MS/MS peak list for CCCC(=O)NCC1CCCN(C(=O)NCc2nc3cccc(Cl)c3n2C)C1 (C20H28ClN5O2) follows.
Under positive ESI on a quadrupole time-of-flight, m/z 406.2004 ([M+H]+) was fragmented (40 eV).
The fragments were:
**large (over 30%)** 179.0378 [C9H8ClN2+] 185.1659 [C10H21N2O+] 222.0439 [C10H9ClN3O+]
**medium (5 to 30%)** 98.0969 [C6H12N+] 115.1237 [C6H15N2+]
**small (up to 5%)** 141.1027 [C7H13N2O+] 167.1551 [C10H19N2+]
Collision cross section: 195.1
